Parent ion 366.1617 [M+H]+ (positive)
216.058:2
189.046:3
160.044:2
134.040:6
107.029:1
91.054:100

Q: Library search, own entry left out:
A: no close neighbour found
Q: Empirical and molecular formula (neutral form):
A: C21H20FN3O2
Q: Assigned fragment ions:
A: 189.046 C10H6FN2O+, 91.054 C7H7+
Q: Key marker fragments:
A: 91.054 = benzyl/tropylium
Q: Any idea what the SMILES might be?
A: CC(C)N(Cc1ccccc1)C(=O)c1nn(-c2ccc(F)cc2)ccc1=O
Q: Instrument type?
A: Bruker timsTOF Pro 2
Q: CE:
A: 60 eV
Q: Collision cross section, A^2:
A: 180.4
